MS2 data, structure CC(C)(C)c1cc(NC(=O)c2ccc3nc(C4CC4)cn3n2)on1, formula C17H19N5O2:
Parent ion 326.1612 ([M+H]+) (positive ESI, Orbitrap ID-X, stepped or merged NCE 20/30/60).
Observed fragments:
(326.1614, 100%)(C17H20N5O2+) (270.0991, 6%)(C13H12N5O2+) (243.0879, 19%) (229.0723, 15%) (215.0929, 5%) (204.0770, 29%) (203.0928, 85%)(C10H11N4O+) (185.0822, 34%)(C10H9N4+) (160.0867, 47%)(C9H10N3+) (158.0711, 3%)(C9H8N3+) (157.0507, 9%)(C8H5N4+) (132.0555, 24%)(C7H6N3+) (82.0650, 15%)(C5H8N+) (80.0493, 5%)(C5H6N+) (69.9922, 5%) (67.0415, 4%)
